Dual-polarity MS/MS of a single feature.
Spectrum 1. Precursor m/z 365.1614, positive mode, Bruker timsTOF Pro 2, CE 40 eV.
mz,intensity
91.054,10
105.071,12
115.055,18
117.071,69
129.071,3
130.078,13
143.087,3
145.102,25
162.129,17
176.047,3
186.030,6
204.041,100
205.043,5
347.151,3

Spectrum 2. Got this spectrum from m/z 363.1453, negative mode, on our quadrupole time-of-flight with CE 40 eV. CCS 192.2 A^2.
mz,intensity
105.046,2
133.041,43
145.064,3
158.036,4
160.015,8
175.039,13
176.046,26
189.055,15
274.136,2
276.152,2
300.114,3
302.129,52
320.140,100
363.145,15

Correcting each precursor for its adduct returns 364.1541 from 365.1614 as [M+H]+; 364.1526 from 363.1453 as [M-H]-.
{"formula": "C20H20N4O3", "fragments": "from the [M-H]- precursor, 176.046 C8H6N3O2-, 160.015 C7H2N3O2-, 158.036 C8H4N3O-", "smiles": "Cc1ccccc1C1(CNC(=O)c2cc(C)c3c(=O)[nH]c(O)nc3n2)CC1"}
